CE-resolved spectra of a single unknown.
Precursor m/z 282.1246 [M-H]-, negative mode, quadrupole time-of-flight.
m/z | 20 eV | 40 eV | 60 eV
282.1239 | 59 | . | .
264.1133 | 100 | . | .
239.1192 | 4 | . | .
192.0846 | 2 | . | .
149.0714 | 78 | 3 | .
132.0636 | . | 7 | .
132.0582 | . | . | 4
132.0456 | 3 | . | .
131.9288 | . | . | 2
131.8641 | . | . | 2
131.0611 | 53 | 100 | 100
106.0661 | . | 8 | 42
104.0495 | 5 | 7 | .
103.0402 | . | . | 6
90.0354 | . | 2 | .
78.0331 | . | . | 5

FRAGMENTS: 264.1133 C16H14N3O-, 149.0714 C8H9N2O-, 106.0661 C7H8N-
FORMULA: C16H17N3O2
SMILES: Cc1cccc(NC(=O)CCc2ccncc2)c1C(N)=O
NAME: 2-methyl-6-[3-(pyridin-4-yl)propanamido]benzamide
